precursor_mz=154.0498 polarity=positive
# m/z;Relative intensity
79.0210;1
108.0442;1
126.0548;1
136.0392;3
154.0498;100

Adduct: [M+H]+
Neutral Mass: 153.0426
Candidate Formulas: C7H7NO3 (-0.5 ppm), C5H9F2NS (+1.0 ppm)
Formula: C7H7NO3
Groups: carboxylic acid, pyridine
Name: 4-methyl-6-oxo-1,6-dihydropyridine-3-carboxylic acid
Smiles: Cc1cc(=O)[nH]cc1C(=O)O
Instrument: Orbitrap ID-X
Collision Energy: NCE 20%
